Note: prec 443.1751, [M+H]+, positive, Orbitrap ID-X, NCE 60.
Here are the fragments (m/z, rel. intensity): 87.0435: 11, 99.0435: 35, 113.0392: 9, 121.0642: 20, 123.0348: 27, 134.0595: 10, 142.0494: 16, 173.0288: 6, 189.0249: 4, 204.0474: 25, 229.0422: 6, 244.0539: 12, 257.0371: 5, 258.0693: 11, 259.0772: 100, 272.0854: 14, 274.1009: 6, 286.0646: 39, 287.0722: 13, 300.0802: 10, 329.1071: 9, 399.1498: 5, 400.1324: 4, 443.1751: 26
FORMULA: C22H26N4O4S
PRECURSOR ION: C22H27N4O4S+
CLASS: Organoheterocyclic compounds / Azoles
SMILES: COc1ccc(-n2c(N(C)C)nc3cc(C(=O)N4CCC5(CC4)OCCO5)sc32)cc1
